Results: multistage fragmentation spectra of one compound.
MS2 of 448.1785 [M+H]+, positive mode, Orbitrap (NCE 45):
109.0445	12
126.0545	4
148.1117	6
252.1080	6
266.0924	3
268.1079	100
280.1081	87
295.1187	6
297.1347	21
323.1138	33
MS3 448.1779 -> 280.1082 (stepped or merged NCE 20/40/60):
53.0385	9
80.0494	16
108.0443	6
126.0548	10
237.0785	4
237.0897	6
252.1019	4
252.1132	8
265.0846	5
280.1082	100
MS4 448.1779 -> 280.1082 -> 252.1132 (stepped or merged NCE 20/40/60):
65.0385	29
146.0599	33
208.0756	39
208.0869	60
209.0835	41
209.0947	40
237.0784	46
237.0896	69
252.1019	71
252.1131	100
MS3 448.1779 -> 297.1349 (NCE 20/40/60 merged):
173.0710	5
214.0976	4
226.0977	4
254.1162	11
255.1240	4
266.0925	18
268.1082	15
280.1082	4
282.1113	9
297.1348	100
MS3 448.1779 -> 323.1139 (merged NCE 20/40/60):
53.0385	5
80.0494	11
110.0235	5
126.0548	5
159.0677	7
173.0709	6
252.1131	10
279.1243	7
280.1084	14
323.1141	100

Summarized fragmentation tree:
C24H23FN5O3+ -(C8H9FN2O)-> C16H14N3O2+ -(CO)-> C15H14N3O+
C24H23FN5O3+ -(C8H6FNO)-> C16H17N4O2+
C24H23FN5O3+ -(C7H8FN)-> C17H15N4O3+
Neutral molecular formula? C24H22FN5O3
Enter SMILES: COc1ccc(-c2cc3nc4c(c(=O)n3[nH]2)CN(C(=O)NCc2cccc(F)c2)CC4)cc1
